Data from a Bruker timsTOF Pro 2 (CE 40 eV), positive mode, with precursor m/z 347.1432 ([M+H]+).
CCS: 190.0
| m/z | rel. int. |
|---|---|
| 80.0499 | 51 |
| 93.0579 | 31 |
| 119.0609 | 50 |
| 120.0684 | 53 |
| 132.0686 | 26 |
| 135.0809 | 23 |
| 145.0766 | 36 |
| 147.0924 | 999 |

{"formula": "C18H22N2O3S", "name": "4-[1-(4-ethoxy-3-methylbenzenesulfonyl)pyrrolidin-2-yl]pyridine", "smiles": "c1cc(S(=O)(=O)N2CCCC2c2ccncc2)cc(C)c1OCC"}
